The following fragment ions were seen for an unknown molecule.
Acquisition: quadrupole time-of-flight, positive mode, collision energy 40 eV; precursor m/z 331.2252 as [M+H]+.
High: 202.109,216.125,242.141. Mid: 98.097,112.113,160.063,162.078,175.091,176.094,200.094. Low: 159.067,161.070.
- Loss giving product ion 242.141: C4H11NO
- Candidate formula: C17H26N6O
- Proposed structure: CC1CN(c2ncnc3c2ncn3C2CC2)CCN1CC(C)(C)O
